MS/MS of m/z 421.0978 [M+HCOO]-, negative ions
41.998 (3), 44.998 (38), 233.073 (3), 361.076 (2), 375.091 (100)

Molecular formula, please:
C19H18ClFN2O3
Diagnostic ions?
41.998 = cyanate
Which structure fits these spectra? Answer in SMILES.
COc1ccc(Cl)cc1C(=O)NCC1CC(=O)N(c2ccc(F)cc2)C1
Instrument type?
Orbitrap ID-X
CE:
NCE 20
